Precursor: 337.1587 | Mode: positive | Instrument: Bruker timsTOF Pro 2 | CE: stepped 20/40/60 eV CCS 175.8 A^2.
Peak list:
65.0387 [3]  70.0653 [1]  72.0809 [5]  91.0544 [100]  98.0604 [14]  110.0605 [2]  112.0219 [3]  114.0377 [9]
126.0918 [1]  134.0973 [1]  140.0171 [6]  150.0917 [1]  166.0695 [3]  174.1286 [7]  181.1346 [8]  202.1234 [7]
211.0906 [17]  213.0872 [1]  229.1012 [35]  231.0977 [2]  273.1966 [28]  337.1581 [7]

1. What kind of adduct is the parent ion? [M+H]+
2. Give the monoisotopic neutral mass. 336.1508
3. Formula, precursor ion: C17H25N2O3S+
4. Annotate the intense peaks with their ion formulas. 229.1012 C10H17N2O2S+, 211.0906 C10H15N2OS+, 181.1346 C10H17N2O+, 140.0171 C6H6NOS+, 114.0377 C5H8NS+, 98.0604 C5H8NO+, 91.0544 C7H7+, 72.0809 C4H10N+
5. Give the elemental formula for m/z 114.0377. C5H8NS+
6. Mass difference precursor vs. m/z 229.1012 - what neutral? C7H8O
7. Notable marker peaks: 91.0544 = benzyl/tropylium
8. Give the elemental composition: C17H24N2O3S
9. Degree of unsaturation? 7
10. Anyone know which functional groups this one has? amide, sulfonamide, benzene ring, piperidine, pyrrolidine
11. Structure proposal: O=C(C1CCCN(S(=O)(=O)Cc2ccccc2)C1)N1CCCC1
